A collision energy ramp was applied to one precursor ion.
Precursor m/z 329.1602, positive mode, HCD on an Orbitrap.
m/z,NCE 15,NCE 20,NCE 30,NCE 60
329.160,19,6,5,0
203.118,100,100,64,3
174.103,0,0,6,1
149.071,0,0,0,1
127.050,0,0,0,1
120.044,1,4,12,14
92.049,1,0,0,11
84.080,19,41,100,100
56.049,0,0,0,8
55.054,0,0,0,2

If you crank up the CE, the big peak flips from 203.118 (C12H15N2O+) to 84.080 (C5H10N+).
- Anyone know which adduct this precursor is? [M+H]+
- Determine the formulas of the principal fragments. 203.118 C12H15N2O+, 120.044 C7H6NO+, 92.049 C6H6N+, 84.080 C5H10N+
- Anyone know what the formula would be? C17H20N4O3
- Proposed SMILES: COc1nccnc1OC1CCCN(C(=O)Cc2cccnc2)C1
